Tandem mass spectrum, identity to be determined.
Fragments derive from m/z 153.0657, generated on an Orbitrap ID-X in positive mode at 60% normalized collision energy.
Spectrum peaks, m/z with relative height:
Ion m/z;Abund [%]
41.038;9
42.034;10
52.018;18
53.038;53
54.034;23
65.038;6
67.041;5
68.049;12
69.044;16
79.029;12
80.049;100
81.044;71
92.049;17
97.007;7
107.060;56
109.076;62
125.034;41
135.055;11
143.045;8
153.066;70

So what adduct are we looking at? [M+H]+. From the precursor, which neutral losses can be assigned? CO2 (carbon dioxide) to 109.076, CH2O2 (formic acid (or H2O + CO)) to 107.060. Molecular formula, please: C7H8N2O2. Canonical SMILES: O=C(O)c1cnc2n1CCC2.
